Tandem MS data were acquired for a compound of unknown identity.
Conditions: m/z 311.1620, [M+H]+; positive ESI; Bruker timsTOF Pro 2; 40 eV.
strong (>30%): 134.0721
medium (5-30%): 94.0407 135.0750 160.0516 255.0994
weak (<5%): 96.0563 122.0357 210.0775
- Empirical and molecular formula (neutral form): C16H18N6O
- Annotated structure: CC(C)(C)n1c(NC(=O)c2nccnc2N)nc2ccccc21
